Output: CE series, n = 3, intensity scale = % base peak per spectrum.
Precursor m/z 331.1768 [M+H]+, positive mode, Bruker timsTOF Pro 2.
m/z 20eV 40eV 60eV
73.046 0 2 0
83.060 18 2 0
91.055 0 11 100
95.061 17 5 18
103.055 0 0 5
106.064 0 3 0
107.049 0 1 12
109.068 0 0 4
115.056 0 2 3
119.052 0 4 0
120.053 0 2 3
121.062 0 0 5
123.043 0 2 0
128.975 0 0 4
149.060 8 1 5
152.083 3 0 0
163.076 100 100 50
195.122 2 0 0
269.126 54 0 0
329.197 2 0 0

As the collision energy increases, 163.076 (C10H11O2+) gives way to 91.055 (C7H7+) as the dominant ion.
{"fragments": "163.076 C10H11O2+, 107.049 C7H7O+, 95.061 C5H7N2+, 91.055 C7H7+, 83.060 C4H7N2+", "formula": "C17H22N4O3", "smiles": "CC(NC(=O)N(C)Cc1cnn(C)c1)c1ccc2c(c1)OCCO2"}
